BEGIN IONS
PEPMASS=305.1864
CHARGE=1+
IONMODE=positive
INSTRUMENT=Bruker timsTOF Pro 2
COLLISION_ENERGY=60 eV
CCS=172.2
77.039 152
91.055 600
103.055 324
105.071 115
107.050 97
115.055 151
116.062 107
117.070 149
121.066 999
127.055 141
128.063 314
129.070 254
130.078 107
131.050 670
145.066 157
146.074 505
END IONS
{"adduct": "[M+H]+", "neutral_mass": "304.1787", "fragments": "146.074 C10H10O+, 131.050 C9H7O+, 121.066 C8H9O+, 103.055 C8H7+, 91.055 C7H7+", "formula": "C17H24N2O3", "rdbe": "7", "groups": "alcohol, methoxy, urea, benzene ring", "smiles": "COc1ccc(C(NC(=O)NC2(CO)CCC2)C2CC2)cc1"}
